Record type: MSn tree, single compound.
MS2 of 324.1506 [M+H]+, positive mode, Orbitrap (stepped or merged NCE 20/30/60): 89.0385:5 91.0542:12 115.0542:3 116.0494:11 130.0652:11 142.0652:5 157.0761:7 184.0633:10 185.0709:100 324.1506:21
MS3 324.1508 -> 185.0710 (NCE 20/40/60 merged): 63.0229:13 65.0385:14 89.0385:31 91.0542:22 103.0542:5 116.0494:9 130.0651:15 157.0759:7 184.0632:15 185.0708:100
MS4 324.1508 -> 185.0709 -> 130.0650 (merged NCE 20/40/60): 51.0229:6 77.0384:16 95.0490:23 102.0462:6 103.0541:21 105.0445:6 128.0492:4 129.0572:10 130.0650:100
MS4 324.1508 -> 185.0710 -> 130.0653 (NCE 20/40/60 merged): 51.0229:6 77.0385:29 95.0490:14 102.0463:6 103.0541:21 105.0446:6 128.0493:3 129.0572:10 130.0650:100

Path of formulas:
C19H19FN3O+ -(C8H10FN)-> C11H9N2O+ -(C2HNO)-> C9H8N+
C19H19FN3O+ -(C8H10FN)-> C11H9N2O+ -(C2HNO)-> C9H8N+
Molecular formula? C19H18FN3O
Connectivity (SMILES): Fc1ccccc1CCNCc1cccc(Oc2ncccn2)c1
